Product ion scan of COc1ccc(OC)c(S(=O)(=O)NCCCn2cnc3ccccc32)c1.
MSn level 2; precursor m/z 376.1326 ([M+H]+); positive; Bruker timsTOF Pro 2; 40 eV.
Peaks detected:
# high (>30%)
107.0496 [C7H7O+]	109.0653 [C7H9O+]	119.0606 [C7H7N2+]	137.0605 [C8H9O2+]	201.0225 [C8H9O4S+]
# mid (5-30%)
153.0553	157.0766 [C10H9N2+]	174.1033 [C10H12N3+]
